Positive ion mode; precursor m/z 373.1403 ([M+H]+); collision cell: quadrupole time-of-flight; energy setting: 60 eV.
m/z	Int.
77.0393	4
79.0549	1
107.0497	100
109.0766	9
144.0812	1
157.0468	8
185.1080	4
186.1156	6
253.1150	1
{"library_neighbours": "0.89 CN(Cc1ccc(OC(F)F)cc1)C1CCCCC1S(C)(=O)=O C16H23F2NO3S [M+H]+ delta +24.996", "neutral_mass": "372.1319", "formula": "C17H22F2N2O3S", "fragments": "157.0468 C8H7F2O+, 109.0766 C6H9N2+", "rdbe": "7", "smiles": "CCCCn1c(S(=O)(=O)Cc2ccc(OC(F)F)cc2)nc(C)c1C", "name": "1-butyl-2-{[4-(difluoromethoxy)phenyl]methanesulfonyl}-4,5-dimethyl-1H-imidazole"}
